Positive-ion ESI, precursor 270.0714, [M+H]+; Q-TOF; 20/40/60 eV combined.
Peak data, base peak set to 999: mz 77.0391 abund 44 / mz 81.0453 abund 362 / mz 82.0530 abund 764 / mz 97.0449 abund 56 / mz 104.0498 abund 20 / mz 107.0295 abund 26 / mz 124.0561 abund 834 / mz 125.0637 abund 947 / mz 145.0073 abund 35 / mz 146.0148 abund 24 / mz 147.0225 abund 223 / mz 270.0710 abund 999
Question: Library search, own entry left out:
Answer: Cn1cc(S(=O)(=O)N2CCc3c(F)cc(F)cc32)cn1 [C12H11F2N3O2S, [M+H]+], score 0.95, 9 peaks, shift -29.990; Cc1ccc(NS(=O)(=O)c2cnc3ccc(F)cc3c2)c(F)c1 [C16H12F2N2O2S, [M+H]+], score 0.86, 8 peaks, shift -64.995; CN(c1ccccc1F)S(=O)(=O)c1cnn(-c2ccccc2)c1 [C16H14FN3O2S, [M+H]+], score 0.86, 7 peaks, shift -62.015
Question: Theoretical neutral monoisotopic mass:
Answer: 269.0634
Question: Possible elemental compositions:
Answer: C9H6F3N7 (+1.7 ppm), C11H12FN3O2S (+2.6 ppm), C11H7N7O2 (-7.4 ppm), C13H10F3NO2 (-8.3 ppm); 28 CHNOPSFCl formulas within 10 ppm
Question: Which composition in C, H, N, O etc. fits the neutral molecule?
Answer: C11H12FN3O2S
Question: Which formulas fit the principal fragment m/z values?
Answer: 124.0561 C7H7FN+, 82.0530 C4H6N2+, 81.0453 C4H5N2+
Question: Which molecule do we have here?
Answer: N-(4-fluoro-2-methylphenyl)-1-methyl-1H-pyrazole-4-sulfonamide
Question: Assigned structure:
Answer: Cc1cc(F)ccc1NS(=O)(=O)c1cnn(C)c1
